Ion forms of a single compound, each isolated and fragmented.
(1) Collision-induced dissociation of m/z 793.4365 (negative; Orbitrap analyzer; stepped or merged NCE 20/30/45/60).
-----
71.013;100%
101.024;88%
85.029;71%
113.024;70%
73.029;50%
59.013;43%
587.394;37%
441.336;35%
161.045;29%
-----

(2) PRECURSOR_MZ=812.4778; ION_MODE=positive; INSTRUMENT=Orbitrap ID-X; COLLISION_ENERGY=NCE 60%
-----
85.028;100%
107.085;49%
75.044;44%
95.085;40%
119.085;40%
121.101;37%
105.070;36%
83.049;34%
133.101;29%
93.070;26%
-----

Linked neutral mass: 794.4438 from 793.4365 as [M-H]-; 794.4440 from 812.4778 as [M+NH4]+
1. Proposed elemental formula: C42H66O14
2. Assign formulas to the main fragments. from the [M+NH4]+ precursor, 119.085 C9H11+; 107.085 C8H11+; 95.085 C7H11+; 85.028 C4H5O2+; 75.044 C3H7O2+
3. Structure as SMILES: CC1CCC2(C(=O)O)CCC3(C(=O)O)C(=CCC4C5(C)CCC(OC6OC(C)C(O)C(OC7OC(CO)C(O)C(O)C7O)C6O)C(C)(C)C5CCC43C)C2C1C
4. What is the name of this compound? Quinovic acid glycoside 2
5. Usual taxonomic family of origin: Rubiaceae
